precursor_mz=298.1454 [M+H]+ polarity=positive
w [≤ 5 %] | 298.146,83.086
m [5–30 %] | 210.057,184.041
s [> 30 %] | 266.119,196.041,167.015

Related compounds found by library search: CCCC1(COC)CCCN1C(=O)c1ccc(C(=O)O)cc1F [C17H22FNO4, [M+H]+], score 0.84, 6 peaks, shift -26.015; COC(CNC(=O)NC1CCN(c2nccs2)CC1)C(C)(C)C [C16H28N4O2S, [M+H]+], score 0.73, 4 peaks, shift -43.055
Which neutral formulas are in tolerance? C15H20FNO4 (+1.6 ppm), C12H25Cl2N3O (+2.2 ppm), C13H17F2N5O (-6.7 ppm); 26 CHNOPSFCl formulas within 10 ppm
Which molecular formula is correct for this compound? C15H20FNO4
Which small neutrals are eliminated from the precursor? CH4O (methanol) to 266.119
From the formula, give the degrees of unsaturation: 6
So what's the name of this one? 3-fluoro-4-[(2-methoxy-3,3-dimethylbutyl)carbamoyl]benzoic acid
Q: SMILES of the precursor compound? COC(CNC(=O)c1ccc(C(=O)O)cc1F)C(C)(C)C
Which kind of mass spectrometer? Bruker timsTOF Pro 2
Energy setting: 20 eV
Collision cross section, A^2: 168.9
